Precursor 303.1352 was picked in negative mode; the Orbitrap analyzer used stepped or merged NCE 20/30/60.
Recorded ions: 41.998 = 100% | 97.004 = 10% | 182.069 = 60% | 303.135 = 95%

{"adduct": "[M-H]-", "candidate_formulas": "C16H20N2O4 (+0.6 ppm), C14H22F2N2OS (+1.3 ppm), C9H20N8O2S (-1.7 ppm), C13H24ClF3O2 (+2.6 ppm), C11H20F4N2O3 (+4.8 ppm); 16 CHNOPSFCl formulas within 5 ppm", "formula": "C16H20N2O4", "smiles": "COc1cccc(CC2NC(=O)N(C3CCOC3C)C2=O)c1"}
